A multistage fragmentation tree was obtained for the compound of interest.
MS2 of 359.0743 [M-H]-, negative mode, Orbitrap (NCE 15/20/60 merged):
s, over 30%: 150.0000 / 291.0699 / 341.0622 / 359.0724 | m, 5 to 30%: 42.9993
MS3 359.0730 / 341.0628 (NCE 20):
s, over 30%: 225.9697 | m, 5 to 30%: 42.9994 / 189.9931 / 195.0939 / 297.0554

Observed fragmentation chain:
C14H18BCl2N2O4-, minus H2O gives C14H16BCl2N2O3-
{"formula": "C14H19BCl2N2O4", "class": "Benzoic acids and derivatives", "smiles": "c1cc(Cl)c(C(=O)NCC(=O)NC(CC(C)C)B(O)O)cc1Cl", "name": "Ixazomib"}
